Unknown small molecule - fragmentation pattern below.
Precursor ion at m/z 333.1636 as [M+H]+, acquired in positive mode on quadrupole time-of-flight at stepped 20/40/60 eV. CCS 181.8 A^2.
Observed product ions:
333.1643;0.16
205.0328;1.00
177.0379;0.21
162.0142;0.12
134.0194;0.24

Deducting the [M+H]+ adduct from the precursor gives 333.1636 - 1.0073 = 332.1563 Da.
Accurate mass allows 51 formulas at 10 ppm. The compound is C18H24N2O2S (+1.4 ppm, 8 rings plus double bonds).
Fragment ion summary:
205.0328 C11H9O2S+, loss of C7H16N2
177.0379 C10H9OS+, loss of C8H16N2O
162.0142 C9H6OS+, loss of C9H19N2O
134.0194 C8H6S+, loss of C10H19N2O2
Fragmentation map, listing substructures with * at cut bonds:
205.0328 *C(=O)c1sc2ccc(OC)cc2c1C
177.0379 *c1sc2ccc(OC)cc2c1C
Hence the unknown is CNCC1CCN(C(=O)c2sc3ccc(OC)cc3c2C)CC1, corresponding to C18H24N2O2S.
